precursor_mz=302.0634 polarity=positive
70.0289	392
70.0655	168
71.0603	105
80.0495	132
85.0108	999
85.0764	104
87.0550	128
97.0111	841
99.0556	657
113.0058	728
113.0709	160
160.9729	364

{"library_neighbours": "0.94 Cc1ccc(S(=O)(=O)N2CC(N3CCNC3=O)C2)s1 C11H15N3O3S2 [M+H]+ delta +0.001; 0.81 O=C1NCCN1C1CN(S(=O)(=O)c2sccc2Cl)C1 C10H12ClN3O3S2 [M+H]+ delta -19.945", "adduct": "[M+H]+", "formula": "C11H15N3O3S2", "smiles": "Cc1ccsc1S(=O)(=O)N1CC(N2CCNC2=O)C1", "instrument": "Bruker timsTOF Pro 2", "collision_energy": "60 eV", "ccs": "160.7"}
